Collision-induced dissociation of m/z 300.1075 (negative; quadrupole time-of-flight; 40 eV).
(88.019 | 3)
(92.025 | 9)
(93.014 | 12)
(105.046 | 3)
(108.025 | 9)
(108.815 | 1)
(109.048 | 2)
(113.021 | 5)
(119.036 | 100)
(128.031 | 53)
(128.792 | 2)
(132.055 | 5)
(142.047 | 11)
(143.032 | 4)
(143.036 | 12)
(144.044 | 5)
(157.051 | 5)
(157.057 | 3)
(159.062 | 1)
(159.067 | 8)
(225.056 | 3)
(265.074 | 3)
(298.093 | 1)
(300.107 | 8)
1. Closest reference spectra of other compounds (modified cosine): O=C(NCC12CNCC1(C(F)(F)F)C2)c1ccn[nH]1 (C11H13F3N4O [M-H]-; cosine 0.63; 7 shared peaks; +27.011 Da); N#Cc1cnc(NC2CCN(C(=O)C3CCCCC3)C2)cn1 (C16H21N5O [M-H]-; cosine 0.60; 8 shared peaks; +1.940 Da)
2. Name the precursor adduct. [M-H]-
3. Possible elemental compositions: C7H20FN7OS2 (-2.3 ppm), C15H13F2N5 (+2.9 ppm), C11H19ClF3N3O (-7.0 ppm); 34 CHNOPSFCl formulas within 10 ppm
4. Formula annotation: C15H13F2N5
5. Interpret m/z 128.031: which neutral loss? C9H8N4
6. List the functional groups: aniline nitrogen; nitrile; benzene ring; pyrrolidine; aryl fluoride
7. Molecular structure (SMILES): N#Cc1nccnc1NC1CCN(c2ccc(F)cc2F)C1
